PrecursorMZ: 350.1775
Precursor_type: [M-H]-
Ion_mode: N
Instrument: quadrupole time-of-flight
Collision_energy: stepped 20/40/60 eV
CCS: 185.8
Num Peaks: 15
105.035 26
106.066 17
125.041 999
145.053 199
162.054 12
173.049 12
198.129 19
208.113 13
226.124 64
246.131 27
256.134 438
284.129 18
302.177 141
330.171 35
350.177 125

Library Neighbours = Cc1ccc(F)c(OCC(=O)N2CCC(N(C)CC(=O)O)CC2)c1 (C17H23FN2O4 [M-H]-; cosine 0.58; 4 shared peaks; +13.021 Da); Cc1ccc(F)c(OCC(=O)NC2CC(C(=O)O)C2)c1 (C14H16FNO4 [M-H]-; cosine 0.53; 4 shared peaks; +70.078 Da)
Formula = C19H26FNO4
Fragments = 256.134 C16H18NO2-, 226.124 C15H16NO-, 125.041 C7H6FO-
Smiles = CCOC1CC(NC(=O)COc2cc(C)ccc2F)C12CCOCC2
